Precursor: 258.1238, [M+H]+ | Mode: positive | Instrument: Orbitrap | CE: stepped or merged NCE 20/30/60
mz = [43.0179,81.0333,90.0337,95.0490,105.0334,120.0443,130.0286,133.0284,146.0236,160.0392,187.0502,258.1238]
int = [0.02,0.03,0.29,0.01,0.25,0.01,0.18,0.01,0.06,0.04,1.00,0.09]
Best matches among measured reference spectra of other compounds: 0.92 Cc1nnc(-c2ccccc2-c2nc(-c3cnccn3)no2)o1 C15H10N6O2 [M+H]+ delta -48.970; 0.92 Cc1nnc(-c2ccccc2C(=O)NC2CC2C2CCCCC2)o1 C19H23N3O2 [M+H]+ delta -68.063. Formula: C14H15N3O2. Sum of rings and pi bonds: 9. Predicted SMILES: n1nc(-c2ccccc2C(=O)N2CCCC2)oc1C.
